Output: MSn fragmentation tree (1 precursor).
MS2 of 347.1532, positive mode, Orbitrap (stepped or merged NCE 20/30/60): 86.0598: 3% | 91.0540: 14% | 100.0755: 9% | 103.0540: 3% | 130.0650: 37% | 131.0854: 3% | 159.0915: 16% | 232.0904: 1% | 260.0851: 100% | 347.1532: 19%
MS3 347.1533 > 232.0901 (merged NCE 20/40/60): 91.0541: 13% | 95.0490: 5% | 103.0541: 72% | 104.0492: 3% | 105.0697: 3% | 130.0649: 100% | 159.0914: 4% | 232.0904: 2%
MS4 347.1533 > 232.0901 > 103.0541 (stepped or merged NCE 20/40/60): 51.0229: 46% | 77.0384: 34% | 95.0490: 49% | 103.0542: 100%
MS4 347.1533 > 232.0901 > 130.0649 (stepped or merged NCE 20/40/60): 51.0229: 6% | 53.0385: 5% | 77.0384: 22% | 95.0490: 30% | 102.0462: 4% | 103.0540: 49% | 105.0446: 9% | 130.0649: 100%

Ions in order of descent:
C17H23N4O2S+ -(C5H9NO2)-> C12H14N3S+ -(C4H7N3S)-> C8H7+
adduct	[M+H]+
formula	C17H22N4O2S
smiles	Cn1c(CCc2ccccc2)nnc1SCC(=O)N1CCOCC1
name	4-methyl-5-(2-phenylethyl)-4H-1,2,4-triazol-3-yl2-(4-morpholinyl)-2-oxoethylsulfide
